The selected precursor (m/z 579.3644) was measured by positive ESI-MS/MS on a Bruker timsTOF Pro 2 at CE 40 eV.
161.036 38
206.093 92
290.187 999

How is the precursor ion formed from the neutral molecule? [2M+H]+
Based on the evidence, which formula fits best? C16H23N3O2
Major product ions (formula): 290.187 C16H24N3O2+, 206.093 C10H12N3O2+, 161.036 C8H5N2O2+
Calculate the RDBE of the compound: 7
Structural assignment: c1c(C(=O)N(CC)CC(CC)CC)cnc2onc(C)c12
